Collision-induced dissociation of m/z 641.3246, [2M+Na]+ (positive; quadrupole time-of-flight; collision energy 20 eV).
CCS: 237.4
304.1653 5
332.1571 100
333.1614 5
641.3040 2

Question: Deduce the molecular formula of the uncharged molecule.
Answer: C15H23N3O4
